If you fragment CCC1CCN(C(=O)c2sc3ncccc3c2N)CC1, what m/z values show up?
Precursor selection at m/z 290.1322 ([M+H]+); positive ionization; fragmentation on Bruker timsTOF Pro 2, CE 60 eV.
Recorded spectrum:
+++ [>30%]: 149.0176 [C7H5N2S+] 105.0456
++ [5-30%]: 177.0130 [C8H5N2OS+] 147.0022 [C7H3N2S+] 134.0067 [C7H4NS+] 122.0067 78.0346 [C5H4N+]
+ [<5%]: 151.0339 [C7H7N2S+] 124.0224 106.9956 103.0297
